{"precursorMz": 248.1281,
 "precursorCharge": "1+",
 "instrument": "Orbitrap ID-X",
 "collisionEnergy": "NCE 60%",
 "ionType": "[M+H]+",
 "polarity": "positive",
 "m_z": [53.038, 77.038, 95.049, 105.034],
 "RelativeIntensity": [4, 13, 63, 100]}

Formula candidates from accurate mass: C14H17NO3 (-0.1 ppm), C8H18N5O2P (+4.1 ppm), C11H18FNO4 (-4.7 ppm); 6 CHNOPSFCl formulas within 5 ppm. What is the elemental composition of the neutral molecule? C14H17NO3. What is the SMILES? CC1(C(=O)O)CCN(C(=O)c2ccccc2)CC1.
